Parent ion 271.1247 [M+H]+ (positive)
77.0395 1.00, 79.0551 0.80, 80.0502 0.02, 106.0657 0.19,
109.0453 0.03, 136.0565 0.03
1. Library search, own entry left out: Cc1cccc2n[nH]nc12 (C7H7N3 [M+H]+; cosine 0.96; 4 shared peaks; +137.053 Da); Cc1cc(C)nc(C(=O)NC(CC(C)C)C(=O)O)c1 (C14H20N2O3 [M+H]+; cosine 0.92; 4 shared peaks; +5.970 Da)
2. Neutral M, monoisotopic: 270.1168
3. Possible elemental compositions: C16H15FN2O (+2.2 ppm), C9H23N2O3PS (+2.7 ppm), C14H20FO2P (-4.0 ppm); 23 CHNOPSFCl formulas within 10 ppm
4. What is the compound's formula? C16H15FN2O
5. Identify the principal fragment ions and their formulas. 136.0565 C8H7FN+; 106.0657 C7H8N+
6. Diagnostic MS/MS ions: 109.0453 = fluorobenzyl
7. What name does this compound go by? 1-(6-ethylpyridine-2-carbonyl)-5-fluoro-2,3-dihydro-1H-indole
8. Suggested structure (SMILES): CCc1cccc(C(=O)N2CCc3cc(F)ccc32)n1
9. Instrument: Bruker timsTOF Pro 2
10. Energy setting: 60 eV
11. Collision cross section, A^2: 161.9
